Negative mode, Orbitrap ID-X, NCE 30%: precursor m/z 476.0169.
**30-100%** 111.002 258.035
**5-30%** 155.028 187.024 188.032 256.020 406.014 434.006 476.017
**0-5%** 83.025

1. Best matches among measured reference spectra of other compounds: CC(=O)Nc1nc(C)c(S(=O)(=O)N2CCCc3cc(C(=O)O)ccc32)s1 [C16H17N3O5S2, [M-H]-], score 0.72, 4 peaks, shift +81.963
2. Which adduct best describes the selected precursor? [M-H]-
3. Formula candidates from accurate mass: C10H23Cl2FN5O5PS2 (+0.5 ppm), C16H15ClF2N5O4PS (+0.6 ppm), C21H18Cl2N3O2PS (+1.5 ppm), C15H13F6N3O4S2 (-2.1 ppm), C13H13ClF5N7OS2 (+2.1 ppm); 213 CHNOPSFCl formulas within 5 ppm
4. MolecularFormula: C15H13F6N3O4S2
5. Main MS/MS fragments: 434.006 C13H10F6N3O3S2-; 406.014 C14H11F3N3O4S2-; 111.002 C4H3N2S-
6. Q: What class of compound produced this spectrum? Sulfanilides
7. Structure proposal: CC(=O)Nc1nc(C)c(S(=O)(=O)Nc2ccc(C(O)(C(F)(F)F)C(F)(F)F)cc2)s1
